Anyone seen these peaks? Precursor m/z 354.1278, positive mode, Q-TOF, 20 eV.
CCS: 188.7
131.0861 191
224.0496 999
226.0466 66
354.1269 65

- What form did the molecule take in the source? [M+H]+
- Formulas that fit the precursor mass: C15H22ClF2NO4 (-0.1 ppm), C19H19N3O2S (+2.1 ppm), C16H21Cl2N5 (+8.8 ppm); 80 CHNOPSFCl formulas within 10 ppm
- Which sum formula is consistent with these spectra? C19H19N3O2S
- Assigned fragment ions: 131.0861 C10H11+
- Deduced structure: CS(=O)(=O)c1ccc2ncnc(NC3CCCc4ccccc43)c2c1
